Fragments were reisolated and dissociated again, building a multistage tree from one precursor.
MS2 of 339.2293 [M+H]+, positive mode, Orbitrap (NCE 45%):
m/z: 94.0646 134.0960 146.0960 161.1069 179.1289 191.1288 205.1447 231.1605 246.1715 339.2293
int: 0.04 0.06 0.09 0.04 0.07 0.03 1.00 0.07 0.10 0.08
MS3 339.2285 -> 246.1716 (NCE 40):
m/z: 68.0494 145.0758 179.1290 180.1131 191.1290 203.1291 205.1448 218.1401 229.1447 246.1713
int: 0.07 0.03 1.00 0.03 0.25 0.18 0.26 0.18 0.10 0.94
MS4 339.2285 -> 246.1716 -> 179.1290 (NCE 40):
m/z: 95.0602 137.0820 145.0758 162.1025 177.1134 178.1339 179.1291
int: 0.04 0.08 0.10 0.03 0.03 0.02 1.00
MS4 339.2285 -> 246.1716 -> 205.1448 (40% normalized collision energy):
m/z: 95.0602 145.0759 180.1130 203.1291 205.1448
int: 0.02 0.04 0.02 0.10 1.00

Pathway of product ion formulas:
C19H27N6+ -(C6H7N)-> C13H20N5+ -(C4H5N)-> C9H15N4+
C19H27N6+ -(C6H7N)-> C13H20N5+ -(C2H3N)-> C11H17N4+
Q: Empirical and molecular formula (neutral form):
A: C19H26N6
Q: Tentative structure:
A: Cc1cc(N2CCCC2)nc(N2CCN(Cc3cccnc3)CC2)n1
